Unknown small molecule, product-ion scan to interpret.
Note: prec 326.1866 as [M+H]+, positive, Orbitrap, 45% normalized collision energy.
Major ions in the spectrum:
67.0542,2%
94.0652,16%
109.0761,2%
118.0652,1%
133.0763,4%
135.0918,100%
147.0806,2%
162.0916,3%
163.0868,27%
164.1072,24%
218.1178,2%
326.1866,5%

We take [M+H]+, so the intact neutral weighs 326.1866 - 1.0073 = 325.1793 Da.
There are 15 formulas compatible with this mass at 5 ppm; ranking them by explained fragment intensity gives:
C19H23N3O2 +0.9 ppm, 100%
C16H24FN3O3 -2.6 ppm, 100%
C14H24ClN7 +3.5 ppm, 70%
C12H23N9S -1.2 ppm, 68%
Tied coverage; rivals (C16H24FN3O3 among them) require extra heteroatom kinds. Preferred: C19H23N3O2, +0.9 ppm, RDBE 10.
My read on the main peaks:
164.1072 C10H14NO+, loss of C9H10N2O
163.0868 C9H11N2O+, loss of C10H13NO
135.0918 C8H11N2+, loss of C11H13NO2
133.0763 C8H9N2+, loss of C11H15NO2
94.0652 C6H8N+, loss of C13H16N2O2
Possible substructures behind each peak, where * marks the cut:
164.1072 *N1CCc2cc(OC)ccc2C1
163.0868 *C(=O)C1CCc2nc(C)[nH]c2C1
135.0918 *C1CCc2nc(C)[nH]c2C1
133.0763 *C1CCc2nc(C)[nH]c2C1
Correct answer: COc1ccc2c(c1)CCN(C(=O)C1CCc3nc(C)[nH]c3C1)C2 with formula C19H23N3O2
